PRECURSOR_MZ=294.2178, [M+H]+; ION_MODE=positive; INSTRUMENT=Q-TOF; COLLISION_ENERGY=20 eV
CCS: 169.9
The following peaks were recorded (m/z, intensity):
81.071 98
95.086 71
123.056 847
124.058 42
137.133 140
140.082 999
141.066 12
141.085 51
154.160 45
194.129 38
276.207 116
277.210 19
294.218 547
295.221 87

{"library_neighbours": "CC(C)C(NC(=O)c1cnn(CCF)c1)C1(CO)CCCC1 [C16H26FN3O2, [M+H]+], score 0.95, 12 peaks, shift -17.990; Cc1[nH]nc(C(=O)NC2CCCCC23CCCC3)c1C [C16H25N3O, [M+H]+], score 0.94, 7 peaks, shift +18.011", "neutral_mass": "293.2103", "formula": "C16H27N3O2", "groups": "amide; alcohol; pyrazole", "smiles": "Cc1[nH]nc(C(=O)NC(C(C)C)C2(CO)CCCC2)c1C"}
